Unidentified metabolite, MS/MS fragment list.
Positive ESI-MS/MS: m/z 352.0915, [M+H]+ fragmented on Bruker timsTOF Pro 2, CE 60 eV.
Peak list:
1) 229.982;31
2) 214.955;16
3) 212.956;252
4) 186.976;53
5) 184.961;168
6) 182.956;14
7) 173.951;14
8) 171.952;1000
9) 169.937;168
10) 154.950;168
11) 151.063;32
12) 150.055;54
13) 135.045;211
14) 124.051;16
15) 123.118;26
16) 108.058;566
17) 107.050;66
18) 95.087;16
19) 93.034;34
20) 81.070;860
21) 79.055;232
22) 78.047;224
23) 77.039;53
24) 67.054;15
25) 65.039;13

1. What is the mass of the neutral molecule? 351.0834
2. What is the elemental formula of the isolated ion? C17H23BrNO2+
3. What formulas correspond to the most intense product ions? 171.952 C6H5BrO+; 108.058 C7H8O+; 81.070 C6H9+
4. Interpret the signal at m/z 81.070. C6H9+
5. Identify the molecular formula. C17H22BrNO2
6. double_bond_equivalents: 7
7. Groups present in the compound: amide; methoxy; benzene ring; aryl bromide
8. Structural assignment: COc1ccc(Br)c(C(=O)NC(C)C2CC3CCC2C3)c1
9. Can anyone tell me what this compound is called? N-(1-{bicyclo[2.2.1]heptan-2-yl}ethyl)-2-bromo-5-methoxybenzamide
